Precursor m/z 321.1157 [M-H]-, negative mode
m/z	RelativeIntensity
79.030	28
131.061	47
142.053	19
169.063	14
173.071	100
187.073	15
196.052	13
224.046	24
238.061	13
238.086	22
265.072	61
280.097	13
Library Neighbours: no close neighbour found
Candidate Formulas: C10H16F6N4O (+0.5 ppm), C20H19ClN2 (-2.2 ppm), C9H21ClF2N4O4 (+3.2 ppm), C15H16F2N4O2 (-3.6 ppm), C14H24Cl2N2O2 (+4.6 ppm); 27 CHNOPSFCl formulas within 5 ppm
Formula: C15H16F2N4O2
Smiles: c1c(C(=O)Nc2cnn(C)c2C(F)F)ccc(C)c1NC(C)=O
Instrument: Orbitrap ID-X
Collision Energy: 60% (normalized)
